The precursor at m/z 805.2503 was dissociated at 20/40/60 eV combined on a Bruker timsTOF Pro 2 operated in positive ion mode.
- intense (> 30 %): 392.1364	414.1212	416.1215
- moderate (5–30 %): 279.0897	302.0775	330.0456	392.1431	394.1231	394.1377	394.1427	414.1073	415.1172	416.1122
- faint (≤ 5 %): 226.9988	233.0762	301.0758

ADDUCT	[2M+Na]+
FORMULA	C19H22ClN3O4
SMILES	Cc1ccc(-n2nc(C)c(CC(=O)N3CCOCC3C(=O)O)c2C)cc1Cl
